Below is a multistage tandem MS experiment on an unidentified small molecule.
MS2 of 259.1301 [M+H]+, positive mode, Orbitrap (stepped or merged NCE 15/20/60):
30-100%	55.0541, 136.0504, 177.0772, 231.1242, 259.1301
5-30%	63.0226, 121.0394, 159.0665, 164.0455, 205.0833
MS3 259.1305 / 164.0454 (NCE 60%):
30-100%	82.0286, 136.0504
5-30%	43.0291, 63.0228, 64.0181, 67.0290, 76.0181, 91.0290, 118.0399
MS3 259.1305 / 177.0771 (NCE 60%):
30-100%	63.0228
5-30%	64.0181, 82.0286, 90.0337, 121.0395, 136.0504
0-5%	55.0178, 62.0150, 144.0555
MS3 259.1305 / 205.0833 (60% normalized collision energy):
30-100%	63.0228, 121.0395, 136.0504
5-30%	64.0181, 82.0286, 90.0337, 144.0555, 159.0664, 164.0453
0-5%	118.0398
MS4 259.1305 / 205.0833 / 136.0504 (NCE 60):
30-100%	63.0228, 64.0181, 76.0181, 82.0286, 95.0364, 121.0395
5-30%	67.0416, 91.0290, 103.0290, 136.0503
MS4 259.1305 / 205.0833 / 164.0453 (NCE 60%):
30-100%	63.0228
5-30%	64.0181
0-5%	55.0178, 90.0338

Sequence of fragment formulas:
C12H15N6O+, minus C4H6 gives C8H9N6O+, minus C3H5 gives C5H4N6O+
Q: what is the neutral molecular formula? C12H14N6O
Structure, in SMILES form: CN(C(=O)c1ccc(-c2nn[nH]n2)cn1)C1CCC1
